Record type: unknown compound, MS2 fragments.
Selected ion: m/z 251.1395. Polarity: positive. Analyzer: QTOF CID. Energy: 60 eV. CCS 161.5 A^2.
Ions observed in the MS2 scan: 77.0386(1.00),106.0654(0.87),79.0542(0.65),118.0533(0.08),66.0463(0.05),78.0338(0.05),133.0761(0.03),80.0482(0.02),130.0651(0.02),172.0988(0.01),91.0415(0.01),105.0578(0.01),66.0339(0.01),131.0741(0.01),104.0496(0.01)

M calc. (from [M+H]+): 251.1395 - 1.0073 = 250.1322 Da
Mass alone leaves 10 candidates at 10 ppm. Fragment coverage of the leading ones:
C13H18N2O3 +1.9 ppm, 100%
C11H20F2N2S +2.8 ppm, 26%
C7H19N6O2P +6.0 ppm, 32%
C11H15FN6 -8.0 ppm, 100%
C13H18F4 -9.0 ppm, 25%
C11H15FN6 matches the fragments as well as C13H18N2O3; still, the formula is C13H18N2O3 (+1.9 ppm, RDBE 6).
Major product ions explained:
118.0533 C7H6N2+, loss of C6H13O3
106.0654 C7H8N+, loss of C6H11NO3
78.0338 C5H4N+, loss of C8H15NO3
77.0386 C6H5+, loss of C7H14N2O3
66.0463 C5H6+, loss of C8H13N2O3
This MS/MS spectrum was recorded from CCc1ccnc(C(=O)NC(C(=O)O)C(C)C)c1, which has the formula C13H18N2O3.
